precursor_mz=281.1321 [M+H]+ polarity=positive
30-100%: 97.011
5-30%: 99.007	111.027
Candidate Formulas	C14H20N2O2S (+1.0 ppm), C7H20N8S2 (-1.5 ppm), C11H21FN2O3S (-3.1 ppm), C19H17FO (-5.4 ppm), C12H19F3N2S (+9.7 ppm); 25 CHNOPSFCl formulas within 10 ppm
Formula	C14H20N2O2S
Fragments	111.027 C6H7S+, 97.011 C5H5S+
Smiles	O=C(CCc1ccsc1)N1CCNC(=O)C1C(C)C
Name	3-(propan-2-yl)-4-[3-(thiophen-3-yl)propanoyl]piperazin-2-one
Instrument	Bruker timsTOF Pro 2
Collision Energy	60 eV
Ccs	164.0
